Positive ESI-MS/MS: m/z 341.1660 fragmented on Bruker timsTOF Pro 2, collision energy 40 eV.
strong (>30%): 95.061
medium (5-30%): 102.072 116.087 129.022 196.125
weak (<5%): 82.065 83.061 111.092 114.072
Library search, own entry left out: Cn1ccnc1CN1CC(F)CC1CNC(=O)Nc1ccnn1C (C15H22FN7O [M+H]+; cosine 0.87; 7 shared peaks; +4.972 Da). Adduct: [M+H]+. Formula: C15H22ClFN6. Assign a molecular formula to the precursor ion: C15H23ClFN6+. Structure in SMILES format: Cn1ccnc1CN1CC(F)CC1CNCc1c(Cl)cnn1C.
